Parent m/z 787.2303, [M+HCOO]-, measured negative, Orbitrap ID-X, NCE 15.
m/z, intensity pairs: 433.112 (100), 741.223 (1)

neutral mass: 742.2320
formula: C33H42O19
fragments: 433.112 C21H21O10-
rdbe: 13
class: Phenylpropanoids and polyketides > Flavonoids > Flavonoid glycosides
groups: phenol, alcohol, glycoside, benzene ring
smiles: CC1OC(OCC2OC(Oc3c(-c4ccc(OCCO)c(OCCO)c4)oc4cc(OCCO)cc(O)c4c3=O)C(O)C(O)C2O)C(O)C(O)C1O
name: Troxerutin
